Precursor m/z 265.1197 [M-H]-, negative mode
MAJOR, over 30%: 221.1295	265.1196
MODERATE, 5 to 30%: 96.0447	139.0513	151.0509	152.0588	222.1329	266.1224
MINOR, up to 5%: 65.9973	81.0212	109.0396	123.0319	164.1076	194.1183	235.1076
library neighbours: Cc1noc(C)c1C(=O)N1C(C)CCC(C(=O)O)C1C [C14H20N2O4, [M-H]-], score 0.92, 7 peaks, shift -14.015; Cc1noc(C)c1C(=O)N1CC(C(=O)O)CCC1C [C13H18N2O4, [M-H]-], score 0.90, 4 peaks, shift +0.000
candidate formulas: C13H18N2O4 (+1.2 ppm), C11H23FN2S2 (-6.4 ppm), C13H21ClF2O (+7.8 ppm); 16 CHNOPSFCl formulas within 10 ppm
formula: C13H18N2O4
precursor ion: C13H17N2O4-
groups: carboxylic acid, amide, pyrrolidine
smiles: Cc1noc(C)c1C(=O)N1CC(C)C(C)(C(=O)O)C1
instrument: Bruker timsTOF Pro 2
collision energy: stepped 20/40/60 eV
ccs: 163.1
